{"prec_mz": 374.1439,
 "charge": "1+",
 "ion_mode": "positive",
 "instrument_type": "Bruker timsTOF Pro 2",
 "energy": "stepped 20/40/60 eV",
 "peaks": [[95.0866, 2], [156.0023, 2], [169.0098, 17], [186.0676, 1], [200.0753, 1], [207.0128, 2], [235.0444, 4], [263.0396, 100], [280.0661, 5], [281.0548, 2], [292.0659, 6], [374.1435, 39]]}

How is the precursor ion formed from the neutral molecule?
[M+H]+
Best-fit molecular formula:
C20H21ClFN3O
Substructure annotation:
amide; benzene ring; pyrrolidine; pyrazole; aryl fluoride; aryl chloride
Structure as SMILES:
O=C(c1nn(-c2ccc(Cl)cc2F)c2c1CCC2)N1CCCC1C1CC1
